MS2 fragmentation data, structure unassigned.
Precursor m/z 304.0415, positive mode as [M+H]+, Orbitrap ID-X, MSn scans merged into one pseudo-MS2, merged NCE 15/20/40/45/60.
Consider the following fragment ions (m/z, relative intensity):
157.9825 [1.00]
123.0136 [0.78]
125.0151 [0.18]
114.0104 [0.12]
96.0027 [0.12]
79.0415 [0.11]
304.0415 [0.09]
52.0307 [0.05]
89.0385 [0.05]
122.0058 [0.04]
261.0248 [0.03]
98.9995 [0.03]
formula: C13H10ClN5S
smiles: Nc1ccc(Sc2nnnn2-c2ccccc2)c(Cl)c1
